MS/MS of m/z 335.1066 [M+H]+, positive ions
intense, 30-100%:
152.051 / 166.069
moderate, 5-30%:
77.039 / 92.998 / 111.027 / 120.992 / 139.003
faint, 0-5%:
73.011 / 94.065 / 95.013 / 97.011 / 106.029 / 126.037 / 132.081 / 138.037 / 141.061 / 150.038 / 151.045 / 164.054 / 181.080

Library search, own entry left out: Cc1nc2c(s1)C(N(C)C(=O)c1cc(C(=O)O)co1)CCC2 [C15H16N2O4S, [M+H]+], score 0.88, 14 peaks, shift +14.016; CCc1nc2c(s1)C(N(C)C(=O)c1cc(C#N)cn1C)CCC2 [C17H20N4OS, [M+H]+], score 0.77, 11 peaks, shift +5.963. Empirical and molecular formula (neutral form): C16H18N2O4S. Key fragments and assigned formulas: 166.069 C9H12NS+, 139.003 C6H3O4+, 92.998 C5HO2+. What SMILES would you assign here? CCc1nc2c(s1)C(N(C)C(=O)c1cc(C(=O)O)co1)CCC2. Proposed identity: 5-[(2-ethyl-4,5,6,7-tetrahydro-1,3-benzothiazol-7-yl)(methyl)carbamoyl]furan-3-carboxylic acid. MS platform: Bruker timsTOF Pro 2. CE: 60 eV. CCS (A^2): 181.6.
